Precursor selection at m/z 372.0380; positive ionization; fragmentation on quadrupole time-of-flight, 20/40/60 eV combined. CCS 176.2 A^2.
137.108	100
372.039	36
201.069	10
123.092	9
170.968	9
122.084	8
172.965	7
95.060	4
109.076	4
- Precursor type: [M+H]+
- What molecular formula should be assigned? C14H18BrN3O2S
- Assign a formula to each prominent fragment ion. 201.069 C8H13N2O2S+, 170.968 C6H6BrN+, 137.108 C8H13N2+, 123.092 C7H11N2+, 122.084 C7H10N2+, 109.076 C6H9N2+
- Loss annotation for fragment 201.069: C6H6BrN
- Calc. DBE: 7
- SMILES: CCc1nn(C)c(CC)c1S(=O)(=O)Nc1ccc(Br)cc1
